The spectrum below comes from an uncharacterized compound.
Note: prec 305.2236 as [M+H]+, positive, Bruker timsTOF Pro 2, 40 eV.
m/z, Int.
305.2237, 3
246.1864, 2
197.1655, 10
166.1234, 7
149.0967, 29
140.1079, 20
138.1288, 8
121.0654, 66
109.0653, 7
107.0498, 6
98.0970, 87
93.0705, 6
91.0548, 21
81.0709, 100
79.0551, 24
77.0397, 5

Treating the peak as [M+H]+ leaves a neutral of 305.2236 - 1.0073 = 304.2163 Da.
Q: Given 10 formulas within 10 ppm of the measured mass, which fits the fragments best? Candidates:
C15H29FN2O3 +0.3 ppm, 32%
C18H28N2O2 +4.1 ppm, 68%
C15H32N2O2S -7.0 ppm, 31%
C11H25FN8O +9.2 ppm, 38%
The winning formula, C18H28N2O2, shows a +4.1 ppm deviation and RDBE 6.
Peak-by-peak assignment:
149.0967 C10H13O+, loss of C8H16N2O
140.1079 C8H14NO+, loss of C10H15NO
121.0654 C8H9O+, loss of C10H20N2O
98.0970 C6H12N+, loss of C12H17NO2
91.0548 C7H7+, loss of C11H22N2O2
81.0709 C6H9+, loss of C12H20N2O2
79.0551 C6H7+, loss of C12H22N2O2
Product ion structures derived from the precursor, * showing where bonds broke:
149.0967 *C(C)COc1cccc(C)c1
140.1079 *C1CCC(NC(C)=O)CC1
121.0654 *COc1cccc(C)c1
91.0548 *c1cccc(C)c1
ID: CC(=O)NC1CCC(NC(C)COc2cccc(C)c2)CC1  FORMULA: C18H28N2O2
